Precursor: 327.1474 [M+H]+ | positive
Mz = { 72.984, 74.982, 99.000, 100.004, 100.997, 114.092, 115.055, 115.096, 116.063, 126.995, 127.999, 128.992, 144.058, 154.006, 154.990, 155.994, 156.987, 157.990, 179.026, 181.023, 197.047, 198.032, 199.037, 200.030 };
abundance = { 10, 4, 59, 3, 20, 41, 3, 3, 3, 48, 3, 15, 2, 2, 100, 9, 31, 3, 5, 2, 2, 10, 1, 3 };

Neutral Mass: 326.1397
Formula: C16H23ClN2O3
Smiles: CC(C)Oc1ccc(Cl)cc1C(=O)NCCNC(=O)C(C)C
Instrument: Bruker timsTOF Pro 2
Collision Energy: 60 eV
Ccs: 178.9
